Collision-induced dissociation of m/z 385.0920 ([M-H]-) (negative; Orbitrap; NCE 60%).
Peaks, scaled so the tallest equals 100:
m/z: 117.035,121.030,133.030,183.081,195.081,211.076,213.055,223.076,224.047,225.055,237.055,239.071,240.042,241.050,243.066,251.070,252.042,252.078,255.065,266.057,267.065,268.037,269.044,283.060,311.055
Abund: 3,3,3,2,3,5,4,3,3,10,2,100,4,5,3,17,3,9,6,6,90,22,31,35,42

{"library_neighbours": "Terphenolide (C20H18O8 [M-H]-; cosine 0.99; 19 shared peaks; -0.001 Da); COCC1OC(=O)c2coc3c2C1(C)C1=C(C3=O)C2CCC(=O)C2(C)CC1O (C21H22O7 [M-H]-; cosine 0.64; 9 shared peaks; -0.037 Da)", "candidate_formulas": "C20H18O8 (-2.3 ppm), C15H22Cl2F6 (-2.6 ppm), C16H20ClFN4O2S (+3.4 ppm); 89 CHNOPSFCl formulas within 5 ppm", "formula": "C20H18O8", "class": "Benzenoids > Benzene and substituted derivatives > Biphenyls and derivatives", "smiles": "COc1c(C2=CC(=O)CC(OC)C(=O)O2)cc(O)c(-c2ccc(O)cc2)c1O"}
